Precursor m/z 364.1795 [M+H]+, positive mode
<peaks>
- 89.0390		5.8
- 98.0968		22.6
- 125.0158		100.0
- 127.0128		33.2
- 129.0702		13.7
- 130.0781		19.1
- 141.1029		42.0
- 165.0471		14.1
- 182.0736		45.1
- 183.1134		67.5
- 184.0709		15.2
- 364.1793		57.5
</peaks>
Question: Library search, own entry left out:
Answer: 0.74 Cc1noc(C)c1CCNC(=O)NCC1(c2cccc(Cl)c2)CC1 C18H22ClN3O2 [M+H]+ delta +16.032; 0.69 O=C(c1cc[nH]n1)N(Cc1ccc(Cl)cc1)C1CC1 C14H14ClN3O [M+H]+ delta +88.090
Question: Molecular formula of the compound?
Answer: C19H26ClN3O2
Question: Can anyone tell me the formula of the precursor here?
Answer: C19H27ClN3O2+
Question: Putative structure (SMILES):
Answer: CC(=O)N1CCC(CNC(=O)N2CC(Cc3ccccc3Cl)C2)CC1
Question: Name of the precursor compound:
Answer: N-[(1-acetylpiperidin-4-yl)methyl]-3-[(2-chlorophenyl)methyl]azetidine-1-carboxamide
Question: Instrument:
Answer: Bruker timsTOF Pro 2
Question: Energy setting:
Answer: stepped 20/40/60 eV
Question: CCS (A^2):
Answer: 189.4
